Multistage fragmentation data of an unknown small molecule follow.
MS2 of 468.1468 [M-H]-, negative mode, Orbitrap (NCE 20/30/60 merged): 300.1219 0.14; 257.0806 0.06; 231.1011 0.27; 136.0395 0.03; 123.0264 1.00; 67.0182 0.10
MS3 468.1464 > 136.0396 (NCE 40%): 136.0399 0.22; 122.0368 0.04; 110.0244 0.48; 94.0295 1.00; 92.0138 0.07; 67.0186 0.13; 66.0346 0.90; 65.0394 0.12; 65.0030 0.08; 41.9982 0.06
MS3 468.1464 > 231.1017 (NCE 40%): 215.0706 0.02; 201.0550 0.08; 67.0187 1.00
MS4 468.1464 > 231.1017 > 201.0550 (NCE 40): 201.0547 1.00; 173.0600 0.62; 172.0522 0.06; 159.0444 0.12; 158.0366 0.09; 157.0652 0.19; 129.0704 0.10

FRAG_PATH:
C25H26NO6S- -(C11H11NO3S)-> C14H15O3- -(C2H6)-> C12H9O3-
Q: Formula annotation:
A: C25H27NO6S
Q: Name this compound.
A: EiM07-20368
Q: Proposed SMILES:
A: COc1ccc2c(C)c(CCC(=O)NC(CSCc3ccccc3)C(=O)O)c(=O)oc2c1C
